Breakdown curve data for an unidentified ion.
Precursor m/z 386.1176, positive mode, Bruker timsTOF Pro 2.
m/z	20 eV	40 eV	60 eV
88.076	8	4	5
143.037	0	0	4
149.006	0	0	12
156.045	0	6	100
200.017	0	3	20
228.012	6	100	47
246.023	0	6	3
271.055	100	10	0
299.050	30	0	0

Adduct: [M+H]+
Fragments: 299.050 C15H11N2O3S+, 271.055 C14H11N2O2S+, 228.012 C12H6NO2S+, 200.017 C11H6NOS+
Formula: C19H19N3O4S
Smiles: CC(NC(=O)c1csc(-c2cc3ccccc3o2)n1)C(=O)N1CCOCC1
